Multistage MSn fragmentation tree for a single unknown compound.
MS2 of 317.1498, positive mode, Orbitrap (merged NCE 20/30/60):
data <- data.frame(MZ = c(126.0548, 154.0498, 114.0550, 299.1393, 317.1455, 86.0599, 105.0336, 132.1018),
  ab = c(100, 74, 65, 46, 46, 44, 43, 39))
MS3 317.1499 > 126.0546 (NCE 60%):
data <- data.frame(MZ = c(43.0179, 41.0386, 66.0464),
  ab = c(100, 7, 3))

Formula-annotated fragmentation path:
C17H21N2O4+ -(C11H13NO2)-> C6H8NO2+
Question: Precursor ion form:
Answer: [M+H]+
Question: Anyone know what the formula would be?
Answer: C17H20N2O4
Question: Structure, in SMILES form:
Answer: O=C(Cc1cc(-c2ccccc2)on1)N1CCOCC1CCO
